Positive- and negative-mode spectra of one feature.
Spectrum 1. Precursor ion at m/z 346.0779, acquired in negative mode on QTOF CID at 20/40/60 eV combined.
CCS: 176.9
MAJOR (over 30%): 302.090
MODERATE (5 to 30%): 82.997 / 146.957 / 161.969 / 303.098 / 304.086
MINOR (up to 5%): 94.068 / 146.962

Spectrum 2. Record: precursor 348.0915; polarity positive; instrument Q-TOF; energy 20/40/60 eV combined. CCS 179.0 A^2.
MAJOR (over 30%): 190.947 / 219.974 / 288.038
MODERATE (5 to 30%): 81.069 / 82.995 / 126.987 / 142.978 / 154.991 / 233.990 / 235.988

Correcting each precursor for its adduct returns 347.0852 from 346.0779 as [M-H]-, 347.0842 from 348.0915 as [M+H]+.
What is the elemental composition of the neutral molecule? C14H21NO5S2. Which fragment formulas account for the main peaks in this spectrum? from the [M+H]+ precursor, 82.995 C4H3S+; 81.069 C6H9+. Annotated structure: CC(C)OC1CCN(S(=O)(=O)c2csc(C(=O)O)c2)C(C)C1. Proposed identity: 4-{[2-methyl-4-(propan-2-yloxy)piperidin-1-yl]sulfonyl}thiophene-2-carboxylic acid.
